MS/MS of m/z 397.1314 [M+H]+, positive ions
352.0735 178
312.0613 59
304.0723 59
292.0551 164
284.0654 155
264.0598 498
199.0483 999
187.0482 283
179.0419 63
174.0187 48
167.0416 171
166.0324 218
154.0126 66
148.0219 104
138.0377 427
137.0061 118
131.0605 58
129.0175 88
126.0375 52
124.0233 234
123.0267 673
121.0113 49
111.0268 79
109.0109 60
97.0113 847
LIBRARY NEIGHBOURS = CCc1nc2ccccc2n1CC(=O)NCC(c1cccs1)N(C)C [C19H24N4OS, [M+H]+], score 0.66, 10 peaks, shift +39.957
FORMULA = C18H19F3N4OS
NEUTRAL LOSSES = C2H7N (dimethylamine or ethylamine) to 352.0735
SMILES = CN(C)C(CNC(=O)Cn1c(C(F)(F)F)nc2ccccc21)c1cccs1
INSTRUMENT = Bruker timsTOF Pro 2
COLLISION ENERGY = 40 eV
CCS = 187.0
